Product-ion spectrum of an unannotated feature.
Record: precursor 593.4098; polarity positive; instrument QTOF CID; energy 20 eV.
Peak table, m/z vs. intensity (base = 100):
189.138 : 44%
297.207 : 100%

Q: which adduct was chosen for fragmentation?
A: [2M+H]+
Q: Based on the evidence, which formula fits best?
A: C18H24N4
Q: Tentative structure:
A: n1(C2CCCC2)cc2c(n1)C(NCc1cccnc1)CCC2
